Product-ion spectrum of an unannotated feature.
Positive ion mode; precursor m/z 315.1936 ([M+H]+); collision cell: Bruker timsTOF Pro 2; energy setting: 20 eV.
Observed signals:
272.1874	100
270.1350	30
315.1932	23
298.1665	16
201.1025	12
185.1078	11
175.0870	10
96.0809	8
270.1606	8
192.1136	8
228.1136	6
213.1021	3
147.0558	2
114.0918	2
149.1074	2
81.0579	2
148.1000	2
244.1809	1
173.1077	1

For [M+H]+ the neutral molecule weighs 315.1936 - 1.0073 = 314.1863.
There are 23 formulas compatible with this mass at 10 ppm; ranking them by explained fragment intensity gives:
C16H22N6O +2.6 ppm, 99%
C8H24ClFN10 +1.7 ppm, 42%
C16H30N2S2 +4.1 ppm, 26%
Only C16H22N6O explains m/z 272.1874, assigning it to C15H22N5+; C8H24ClFN10 does not.
The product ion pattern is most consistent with C16H22N6O (mass error +2.6 ppm, RDBE 9).
Key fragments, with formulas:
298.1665 C16H20N5O+, loss of ammonia (H3N)
272.1874 C15H22N5+, loss of isocyanic acid (CHNO)
270.1350 C14H16N5O+, loss of C2H7N
192.1136 C10H14N3O+, loss of C6H9N3
175.0870 C10H11N2O+, loss of C6H12N4
Fragment-to-structure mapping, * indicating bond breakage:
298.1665 *C(=O)N1CCCc2ccc(NCc3cn(C(C)C)nn3)cc21
272.1874 *N1CCCc2ccc(NCc3cn(C(C)C)nn3)cc21
192.1136 *Nc1ccc2c(c1)N(C(N)=O)CCC2
175.0870 *c1ccc2c(c1)N(C(N)=O)CCC2
Result: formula C16H22N6O, SMILES C(N)(=O)N1CCCc2ccc(NCc3cn(C(C)C)nn3)cc21
